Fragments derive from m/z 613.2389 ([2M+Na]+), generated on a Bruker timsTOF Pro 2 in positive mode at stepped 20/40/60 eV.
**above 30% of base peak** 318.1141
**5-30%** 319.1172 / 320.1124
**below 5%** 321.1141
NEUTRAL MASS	295.1242
FORMULA	C15H21NO3S
